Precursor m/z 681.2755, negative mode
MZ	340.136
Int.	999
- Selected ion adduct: [2M-H]-
- What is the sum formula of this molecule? C20H20FNO3
- Calc. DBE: 11
- MS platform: Bruker timsTOF Pro 2
- Collision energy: 20 eV
- Collision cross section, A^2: 252.2
